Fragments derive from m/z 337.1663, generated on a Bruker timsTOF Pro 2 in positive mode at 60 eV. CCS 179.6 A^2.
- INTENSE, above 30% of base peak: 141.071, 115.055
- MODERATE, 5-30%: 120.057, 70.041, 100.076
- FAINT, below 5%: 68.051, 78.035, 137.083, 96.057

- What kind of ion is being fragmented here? [M+H]+
- What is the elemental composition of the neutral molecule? C19H20N4O2
- Elucidated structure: COC1CC(c2ncn[nH]2)N(C(=O)Cc2ccc3ccccc3c2)C1
